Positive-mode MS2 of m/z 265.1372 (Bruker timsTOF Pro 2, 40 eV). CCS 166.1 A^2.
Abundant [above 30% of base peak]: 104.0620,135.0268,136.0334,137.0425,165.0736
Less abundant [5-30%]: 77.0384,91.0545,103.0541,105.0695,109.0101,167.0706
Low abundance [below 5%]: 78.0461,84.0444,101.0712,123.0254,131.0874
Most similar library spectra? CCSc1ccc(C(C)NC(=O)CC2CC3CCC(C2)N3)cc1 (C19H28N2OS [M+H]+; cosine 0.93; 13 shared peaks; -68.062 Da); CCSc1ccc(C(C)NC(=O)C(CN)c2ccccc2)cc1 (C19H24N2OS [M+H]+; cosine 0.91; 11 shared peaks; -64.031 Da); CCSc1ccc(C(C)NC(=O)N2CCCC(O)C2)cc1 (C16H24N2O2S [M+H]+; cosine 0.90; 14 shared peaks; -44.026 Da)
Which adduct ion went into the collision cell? [M+H]+
Formula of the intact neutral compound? C14H20N2OS
Major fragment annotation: 165.0736 C10H13S+, 137.0425 C8H9S+, 136.0334 C8H8S+, 135.0268 C8H7S+, 109.0101 C6H5S+, 105.0695 C8H9+, 104.0620 C8H8+, 103.0541 C8H7+
Double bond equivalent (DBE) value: 6
Structure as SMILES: CCSc1ccc(C(C)NC(=O)N2CCC2)cc1
